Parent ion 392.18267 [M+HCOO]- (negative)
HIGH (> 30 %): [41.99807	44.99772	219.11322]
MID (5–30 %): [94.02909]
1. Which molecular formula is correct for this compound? C18H25N3O4
2. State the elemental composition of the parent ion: C19H26N3O6-
3. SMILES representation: NC(=O)C1(O)CCN(C(=O)c2ccnc(OC3CCCCC3)c2)CC1
4. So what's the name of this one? 1-[2-(cyclohexyloxy)pyridine-4-carbonyl]-4-hydroxypiperidine-4-carboxamide
5. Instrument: Orbitrap ID-X
6. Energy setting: NCE 60%
